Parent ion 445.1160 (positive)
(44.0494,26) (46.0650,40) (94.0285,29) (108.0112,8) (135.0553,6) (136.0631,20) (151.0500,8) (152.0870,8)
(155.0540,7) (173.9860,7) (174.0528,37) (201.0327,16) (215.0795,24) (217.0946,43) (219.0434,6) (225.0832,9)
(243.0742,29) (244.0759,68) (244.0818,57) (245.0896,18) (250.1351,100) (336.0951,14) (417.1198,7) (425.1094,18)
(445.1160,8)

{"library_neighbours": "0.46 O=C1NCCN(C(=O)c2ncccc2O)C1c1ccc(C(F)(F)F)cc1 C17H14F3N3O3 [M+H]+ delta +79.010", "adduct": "[M+H]+", "formula": "C18H19F3N4O4S", "precursor_ion": "C18H20F3N4O4S+", "fragments": "217.0946 C10H12F3N2+, 174.0528 C8H7F3N+, 46.0650 C2H8N+", "smiles": "O=C1NCCN(C(=O)c2cc(S(=O)(=O)N(C)C)c[nH]2)C1c1ccc(C(F)(F)F)cc1", "instrument": "Orbitrap ID-X", "collision_energy": "merged NCE 20/30/60"}
